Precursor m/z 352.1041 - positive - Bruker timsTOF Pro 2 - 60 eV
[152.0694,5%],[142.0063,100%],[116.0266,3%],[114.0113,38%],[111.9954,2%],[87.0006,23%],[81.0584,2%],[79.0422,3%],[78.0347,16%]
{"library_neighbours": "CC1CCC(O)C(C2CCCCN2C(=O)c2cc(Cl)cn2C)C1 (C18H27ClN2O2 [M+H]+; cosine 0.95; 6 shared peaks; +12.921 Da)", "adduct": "[M+H]+", "candidate_formulas": "C10H23Cl2N3O6 (+1.2 ppm), C14H17ClF3N3O2 (+1.9 ppm), C11H22N5O2PS2 (+4.5 ppm), C9H20ClF2N5O3S (+7.1 ppm), C10H22FNO9S (-8.8 ppm); 92 CHNOPSFCl formulas within 10 ppm", "formula": "C14H17ClF3N3O2", "fragments": "152.0694 C8H10NO2+; 79.0422 C5H5N+", "groups": "amide; piperidine; trifluoromethyl; aryl chloride", "smiles": "CC(=O)N1CC(NC(=O)c2cc(Cl)cn2C)CCC1C(F)(F)F"}
